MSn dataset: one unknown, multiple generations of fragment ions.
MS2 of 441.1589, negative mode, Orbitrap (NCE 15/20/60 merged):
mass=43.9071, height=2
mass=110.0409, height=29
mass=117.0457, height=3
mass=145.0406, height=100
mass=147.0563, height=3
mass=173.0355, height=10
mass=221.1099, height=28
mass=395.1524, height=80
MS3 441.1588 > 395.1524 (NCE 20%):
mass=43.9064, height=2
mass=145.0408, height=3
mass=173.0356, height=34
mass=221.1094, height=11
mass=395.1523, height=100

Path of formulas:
C22H22FN4O5- -(CH2O2)-> C21H20FN4O3-
- How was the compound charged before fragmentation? [M+HCOO]-
- Predicted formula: C21H21FN4O3
- SMILES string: O=C(Nc1cccc(F)c1)C1CCN(C(=O)Cn2c(=O)[nH]c3ccccc32)CC1
